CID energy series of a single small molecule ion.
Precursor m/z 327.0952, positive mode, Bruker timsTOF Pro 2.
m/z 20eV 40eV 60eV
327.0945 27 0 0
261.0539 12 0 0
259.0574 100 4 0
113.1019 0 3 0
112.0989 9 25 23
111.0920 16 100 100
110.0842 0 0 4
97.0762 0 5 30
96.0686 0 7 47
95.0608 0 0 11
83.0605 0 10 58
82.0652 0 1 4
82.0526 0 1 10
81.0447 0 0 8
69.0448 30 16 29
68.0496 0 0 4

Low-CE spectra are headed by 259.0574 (C10H15N2O2S2+); high-CE spectra are headed by 111.0920 (C6H11N2+).
{"adduct": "[M+H]+", "formula": "C13H18N4O2S2", "smiles": "CCN1CCN(S(=O)(=O)c2cccs2)CC1c1ncc[nH]1", "name": "1-ethyl-2-(1H-imidazol-2-yl)-4-(thiophene-2-sulfonyl)piperazine"}
